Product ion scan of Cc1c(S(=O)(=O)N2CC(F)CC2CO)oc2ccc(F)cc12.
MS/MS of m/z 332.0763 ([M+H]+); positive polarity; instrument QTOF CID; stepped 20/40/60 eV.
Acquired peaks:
TALL (30-100%): 314.0673 268.1152 213.0029 165.0353 162.0227 151.0563 121.0456 109.0456 101.0391 | MEDIUM (5-30%): 250.1040 230.0980 182.0292 164.0512 149.0406 123.0609 103.0552 102.0727 82.0662 75.0240
Collision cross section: 167.3
